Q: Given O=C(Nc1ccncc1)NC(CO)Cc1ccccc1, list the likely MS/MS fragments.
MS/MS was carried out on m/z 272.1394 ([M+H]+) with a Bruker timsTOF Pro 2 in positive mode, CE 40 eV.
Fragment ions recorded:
78.034 (5) 91.055 (3) 95.061 (100) 121.040 (14)
